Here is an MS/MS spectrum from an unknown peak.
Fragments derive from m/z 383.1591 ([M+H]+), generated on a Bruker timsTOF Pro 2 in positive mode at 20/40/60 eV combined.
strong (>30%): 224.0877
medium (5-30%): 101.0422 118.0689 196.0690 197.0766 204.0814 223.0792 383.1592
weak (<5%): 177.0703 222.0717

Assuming [M+H]+, subtracting the adduct gives 383.1591 - 1.0073 = 382.1518 Da for the neutral.
Accurate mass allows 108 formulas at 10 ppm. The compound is C22H23FN2OS (+0.8 ppm, 12 rings plus double bonds).
With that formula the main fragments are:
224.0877 C15H11FN+, loss of C7H13NOS
223.0792 C15H10FN+, loss of C7H14NOS
222.0717 C15H9FN+, loss of C7H15NOS
177.0703 C14H9+, loss of C8H15FN2OS
118.0689 C5H12NS+, loss of C17H12FNO
101.0422 C5H9S+, loss of C17H15FN2O
Which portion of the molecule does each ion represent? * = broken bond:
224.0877 *Cc1c(-c2ccccc2)[nH]c2ccc(F)cc12
223.0792 *Cc1c(-c2ccccc2)[nH]c2ccc(F)cc12
222.0717 *Cc1c(-c2ccccc2)[nH]c2ccc(F)cc12
118.0689 *NC1CCSCC1
Compound: O=C(CCc1c(-c2ccccc2)[nH]c2ccc(F)cc12)NC1CCSCC1; Formula: C22H23FN2OS
